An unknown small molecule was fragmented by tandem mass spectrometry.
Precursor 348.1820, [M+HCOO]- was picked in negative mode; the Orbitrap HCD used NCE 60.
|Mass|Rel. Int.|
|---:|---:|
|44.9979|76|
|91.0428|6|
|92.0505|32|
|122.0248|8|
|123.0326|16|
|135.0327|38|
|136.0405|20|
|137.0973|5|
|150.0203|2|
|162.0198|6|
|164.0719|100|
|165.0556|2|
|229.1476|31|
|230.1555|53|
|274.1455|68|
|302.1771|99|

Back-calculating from [M+HCOO]-, 348.1820 - 44.9982 yields a neutral mass of 303.1838 Da.
Q: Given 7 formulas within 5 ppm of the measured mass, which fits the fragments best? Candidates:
C11H25N7OS -1.1 ppm, 84%
C18H25NO3 +1.2 ppm, 100%
C16H27F2NS +1.9 ppm, 85%
C13H26ClN5O +4.0 ppm, 51%
C12H26N5O2P +4.6 ppm, 81%
Consensus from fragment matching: C18H25NO3 (+1.2 ppm error, RDBE 7).
Which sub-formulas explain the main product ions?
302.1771 C18H24NO3-, loss of formic acid from the adduct (CH2O2)
274.1455 C16H20NO3-, loss of C3H6O2 (methyl acetate or propionic acid)
230.1555 C15H20NO-, loss of C4H6O4
164.0719 C9H10NO2-, loss of C10H16O3
44.9979 CHO2-, loss of C18H25NO3
This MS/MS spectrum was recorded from O(CC)C(=O)c1ccc(NC(=O)CCC2CCCCC2)cc1, which has the formula C18H25NO3.
